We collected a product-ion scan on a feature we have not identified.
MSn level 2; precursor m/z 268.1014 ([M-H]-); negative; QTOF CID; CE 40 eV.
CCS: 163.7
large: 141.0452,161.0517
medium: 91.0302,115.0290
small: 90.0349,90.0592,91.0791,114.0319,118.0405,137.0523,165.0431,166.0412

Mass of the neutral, [M-H]- basis: 268.1014 + 1.0073 = 269.1087 Da
10 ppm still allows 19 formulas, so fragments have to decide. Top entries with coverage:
C13H19NO3S +0.4 ppm, 90%
C11H13F2N5O -0.5 ppm, 98%
C14H12FN5 +3.7 ppm, 99%
C11H16FN5S -8.8 ppm, 98%
Best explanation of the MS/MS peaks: C14H12FN5 (+3.7 ppm, RDBE 11).
Proposed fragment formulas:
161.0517 C9H6FN2-, loss of C5H5N3
141.0452 C9H5N2-, loss of C5H6FN3
91.0302 C5H3N2-, loss of C9H8FN3
Here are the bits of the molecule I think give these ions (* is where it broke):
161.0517 *c1ccc(-n2ccnc2)c(F)c1
141.0452 *c1ccc(-n2ccnc2)c(*)c1
Answer: C14H12FN5, Fc1cc(CNc2cnccn2)ccc1-n1ccnc1
Positional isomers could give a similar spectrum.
